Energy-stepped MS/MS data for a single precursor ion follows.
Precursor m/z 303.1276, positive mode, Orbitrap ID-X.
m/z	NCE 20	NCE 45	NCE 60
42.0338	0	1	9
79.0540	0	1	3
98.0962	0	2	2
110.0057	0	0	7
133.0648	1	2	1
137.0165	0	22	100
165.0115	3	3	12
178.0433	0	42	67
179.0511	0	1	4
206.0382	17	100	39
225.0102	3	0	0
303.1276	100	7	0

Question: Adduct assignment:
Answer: [M+H]+
Question: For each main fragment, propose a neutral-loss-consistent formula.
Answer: 206.0382 C9H8N3OS+; 178.0433 C8H8N3S+
Question: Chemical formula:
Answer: C15H18N4OS
Question: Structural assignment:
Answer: Cc1nc(N)c2c(C)c(C(=O)N3CCCC4CC43)sc2n1
